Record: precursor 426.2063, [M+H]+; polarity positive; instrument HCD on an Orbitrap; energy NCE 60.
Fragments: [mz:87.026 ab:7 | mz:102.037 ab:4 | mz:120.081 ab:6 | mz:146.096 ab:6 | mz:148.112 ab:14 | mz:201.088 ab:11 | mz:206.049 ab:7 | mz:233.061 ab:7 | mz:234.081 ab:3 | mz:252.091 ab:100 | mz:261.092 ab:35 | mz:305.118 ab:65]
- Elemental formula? C21H27N7OS
- Please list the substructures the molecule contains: amide, aniline nitrogen, thioether, benzene ring, pyrazole, pyrimidine
- 2D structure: CCN(CCNC(=O)c1nc(N2CCSCC2)c2cnn(C)c2n1)c1ccccc1
- What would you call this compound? N-{2-[ETHYL(PHENYL)AMINO]ETHYL}-1-METHYL-4-(THIOMORPHOLIN-4-YL)-1H-PYRAZOLO[3,4-D]PYRIMIDINE-6-CARBOXAMIDE
